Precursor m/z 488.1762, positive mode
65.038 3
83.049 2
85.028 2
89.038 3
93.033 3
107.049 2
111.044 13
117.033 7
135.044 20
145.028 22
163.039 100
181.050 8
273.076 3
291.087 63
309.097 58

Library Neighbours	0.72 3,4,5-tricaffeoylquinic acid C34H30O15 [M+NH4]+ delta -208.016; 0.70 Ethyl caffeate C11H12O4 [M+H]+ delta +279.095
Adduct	[M+NH4]+
Formula	C21H26O12
Diagnostic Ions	163.039 = caffeoyl acylium
Class	Cinnamic acids and derivatives / Hydroxycinnamic acids and derivatives
Smiles	O=C(C=Cc1ccc(O)c(O)c1)OC1C(O)C=CC(OC2OC(CO)C(O)C(O)C2O)C1O
Instrument	Orbitrap ID-X
Collision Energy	NCE 15/20/60 merged
